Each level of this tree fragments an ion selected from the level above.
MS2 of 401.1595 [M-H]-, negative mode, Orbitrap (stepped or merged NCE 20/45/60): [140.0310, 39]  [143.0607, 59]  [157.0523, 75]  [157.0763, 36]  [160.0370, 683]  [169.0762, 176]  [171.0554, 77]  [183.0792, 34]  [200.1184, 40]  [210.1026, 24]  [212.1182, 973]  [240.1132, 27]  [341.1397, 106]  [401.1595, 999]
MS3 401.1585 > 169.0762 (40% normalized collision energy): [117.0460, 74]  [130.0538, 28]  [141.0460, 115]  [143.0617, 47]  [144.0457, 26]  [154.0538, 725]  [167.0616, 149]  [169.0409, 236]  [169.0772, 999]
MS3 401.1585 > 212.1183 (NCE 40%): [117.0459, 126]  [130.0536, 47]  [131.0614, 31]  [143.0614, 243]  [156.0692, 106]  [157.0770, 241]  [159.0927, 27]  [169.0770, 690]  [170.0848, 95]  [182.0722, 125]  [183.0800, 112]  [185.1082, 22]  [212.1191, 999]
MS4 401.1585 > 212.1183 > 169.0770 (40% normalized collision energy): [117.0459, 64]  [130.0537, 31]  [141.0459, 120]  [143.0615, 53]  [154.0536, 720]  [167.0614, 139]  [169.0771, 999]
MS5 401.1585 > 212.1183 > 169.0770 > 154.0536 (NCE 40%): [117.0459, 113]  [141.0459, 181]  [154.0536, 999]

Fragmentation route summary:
C21H20F3N4O- -(C10H11F3N2O)-> C11H9N2-
C21H20F3N4O- -(C8H6F3NO)-> C13H14N3- -(C2H5N)-> C11H9N2- -(CH3)-> C10H6N2-
FORMULA: C21H21F3N4O
SMILES: c1ccc2nc(C3CCN(CC(=O)Nc4ccccc4C(F)(F)F)CC3)[nH]c2c1
